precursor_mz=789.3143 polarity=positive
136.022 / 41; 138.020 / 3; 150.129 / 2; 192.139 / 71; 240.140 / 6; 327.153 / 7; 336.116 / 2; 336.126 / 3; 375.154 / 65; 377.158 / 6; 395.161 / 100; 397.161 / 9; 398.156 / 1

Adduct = [2M+H]+
Neutral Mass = 394.1527
Formula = C20H24F2N2O2S
Smiles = C12(C(=O)Nc3ccccc3SC(F)F)CC3CC(CC(NC(C)=O)(C3)C1)C2
Name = N-{2-[(difluoromethyl)sulfanyl]phenyl}-3-acetamidoadamantane-1-carboxamide
Instrument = Bruker timsTOF Pro 2
Collision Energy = 40 eV
Ccs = 266.1
